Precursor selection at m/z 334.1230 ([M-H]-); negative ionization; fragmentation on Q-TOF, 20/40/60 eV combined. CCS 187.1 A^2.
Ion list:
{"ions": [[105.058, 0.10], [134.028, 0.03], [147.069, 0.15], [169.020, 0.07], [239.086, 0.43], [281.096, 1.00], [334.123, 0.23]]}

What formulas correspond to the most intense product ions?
281.096 C13H17N2O3S-; 239.086 C11H15N2O2S-; 169.020 C7H7NO2S-; 147.069 C9H9NO-; 105.058 C7H7N-
m/z 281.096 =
C13H17N2O3S-
Which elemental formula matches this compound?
C16H21N3O3S
What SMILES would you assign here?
CC(=O)Nc1cc(S(=O)(=O)N(CCC#N)CC2CC2)ccc1C
Library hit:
N-{5-[(2-cyanoethyl)(cyclopropylmethyl)sulfamoyl]-2-methylphenyl}acetamide
